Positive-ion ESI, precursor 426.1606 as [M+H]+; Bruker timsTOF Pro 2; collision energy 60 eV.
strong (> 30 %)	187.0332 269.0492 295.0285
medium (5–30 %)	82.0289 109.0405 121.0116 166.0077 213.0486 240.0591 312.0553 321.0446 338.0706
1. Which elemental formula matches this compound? C21H23N5O3S
2. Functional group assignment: methoxy; benzene ring; imidazole; thiazole; pyrimidine
3. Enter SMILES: CCCCn1c(=O)[nH]c(=O)c2c1nc(-c1csc(-c3ccccc3)n1)n2CCOC
